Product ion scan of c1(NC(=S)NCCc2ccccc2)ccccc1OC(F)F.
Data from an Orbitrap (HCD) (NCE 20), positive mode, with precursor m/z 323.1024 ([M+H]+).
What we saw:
323.103;100 C16H17F2N2OS+
182.007;5 C8H5FNOS+
164.053;16 C9H10NS+
160.057;43 C7H8F2NO+
140.051;72 C7H7FNO+
122.096;33 C8H12N+
120.044;46 C7H6NO+
105.070;71 C8H9+
